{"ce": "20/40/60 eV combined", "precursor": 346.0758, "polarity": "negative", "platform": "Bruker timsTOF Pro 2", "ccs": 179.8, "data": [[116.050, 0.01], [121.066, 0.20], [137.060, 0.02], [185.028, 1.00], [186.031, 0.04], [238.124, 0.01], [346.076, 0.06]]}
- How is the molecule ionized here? [M-H]-
- Formula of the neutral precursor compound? C17H17NO5S
- What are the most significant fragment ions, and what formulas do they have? 185.028 C8H9O3S-, 121.066 C8H9O-
- Candidate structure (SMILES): COCc1ccc(S(=O)(=O)N2c3ccccc3CC2C(=O)O)cc1
